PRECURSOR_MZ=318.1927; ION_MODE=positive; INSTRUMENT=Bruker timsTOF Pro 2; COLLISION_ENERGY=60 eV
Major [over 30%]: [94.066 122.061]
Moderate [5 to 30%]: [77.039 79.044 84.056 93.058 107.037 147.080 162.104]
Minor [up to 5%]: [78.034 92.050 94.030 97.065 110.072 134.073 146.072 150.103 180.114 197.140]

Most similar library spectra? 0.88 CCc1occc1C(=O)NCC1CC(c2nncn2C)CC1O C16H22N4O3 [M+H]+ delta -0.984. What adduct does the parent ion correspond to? [M+H]+. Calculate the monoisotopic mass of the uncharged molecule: 317.1852. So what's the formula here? C16H23N5O2. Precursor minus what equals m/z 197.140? C7H7NO. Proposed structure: CCc1[nH]ccc1C(=O)NCC1CC(c2nncn2C)CC1O.
